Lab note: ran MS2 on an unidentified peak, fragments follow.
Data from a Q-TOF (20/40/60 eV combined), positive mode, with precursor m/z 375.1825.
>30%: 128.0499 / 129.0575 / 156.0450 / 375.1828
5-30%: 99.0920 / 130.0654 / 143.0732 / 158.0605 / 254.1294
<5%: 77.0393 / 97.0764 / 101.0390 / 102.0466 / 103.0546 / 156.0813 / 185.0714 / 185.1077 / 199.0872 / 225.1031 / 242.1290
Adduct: [M+H]+
Neutral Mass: 374.1743
Formula: C22H22N4O2
Rdbe: 14
Groups: amide, tertiary amine, benzene ring, pyridine, piperazine
Smiles: O=C(CN1CCN(C(=O)c2ccc3ncccc3c2)CC1)Nc1ccccc1
